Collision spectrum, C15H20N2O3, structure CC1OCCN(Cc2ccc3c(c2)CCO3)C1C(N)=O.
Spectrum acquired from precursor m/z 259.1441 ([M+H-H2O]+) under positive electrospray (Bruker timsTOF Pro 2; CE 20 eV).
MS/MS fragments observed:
- high: 95.013 [C5H3O2+] 214.087 [C13H12NO2+]
- mid: 148.113 [C10H14N+] 259.146 [C15H19N2O2+]
Ion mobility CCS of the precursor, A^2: 161.4
